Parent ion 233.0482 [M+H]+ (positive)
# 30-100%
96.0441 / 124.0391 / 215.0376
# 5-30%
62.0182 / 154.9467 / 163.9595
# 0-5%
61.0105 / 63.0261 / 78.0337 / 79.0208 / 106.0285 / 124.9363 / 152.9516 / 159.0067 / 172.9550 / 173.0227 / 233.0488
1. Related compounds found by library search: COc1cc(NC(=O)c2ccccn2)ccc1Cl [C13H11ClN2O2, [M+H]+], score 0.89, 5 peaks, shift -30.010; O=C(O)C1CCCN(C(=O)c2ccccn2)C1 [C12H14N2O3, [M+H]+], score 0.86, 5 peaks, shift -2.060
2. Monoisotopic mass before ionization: 232.0403
3. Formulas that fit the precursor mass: C7H6F2N4O3 (+0.5 ppm), C8H10FN2O3P (-1.7 ppm), C12H9ClN2O (+2.5 ppm), C7H14F2O2S2 (+2.6 ppm); 12 CHNOPSFCl formulas within 5 ppm
4. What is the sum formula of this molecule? C12H9ClN2O
5. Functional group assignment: amide; benzene ring; pyridine; aryl chloride
6. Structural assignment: O=C(Nc1cccc(Cl)c1)c1ccccn1
7. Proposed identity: 2-picolinic-acid 3-chloroaniline
8. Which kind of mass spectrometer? Orbitrap ID-X
9. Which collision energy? NCE 30
